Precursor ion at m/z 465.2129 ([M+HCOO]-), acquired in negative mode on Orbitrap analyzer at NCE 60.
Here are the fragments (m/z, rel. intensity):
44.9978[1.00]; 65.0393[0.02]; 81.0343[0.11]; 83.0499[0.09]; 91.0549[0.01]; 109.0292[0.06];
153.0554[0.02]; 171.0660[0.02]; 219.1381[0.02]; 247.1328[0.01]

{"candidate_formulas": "C23H32O7 (-0.3 ppm), C19H29ClN8O (-1.4 ppm), C22H30F2N4S (-2.9 ppm), C17H33F4N2O3P (-4.3 ppm); 49 CHNOPSFCl formulas within 5 ppm", "formula": "C23H32O7", "fragments": "109.0292 C6H5O2-; 83.0499 C5H7O-; 81.0343 C5H5O-; 44.9978 CHO2-", "np_class": "Terpenoids / Sesquiterpenoids / Drimane sesquiterpenoids", "smiles": "CC(O)C(O)C=CC=CC(=O)OC1C=C2COC(=O)C2(O)C2(C)CCCC(C)(C)C12", "name": "threo-6'-Hydroxyustusolate C", "main_genus": "Aspergillus"}
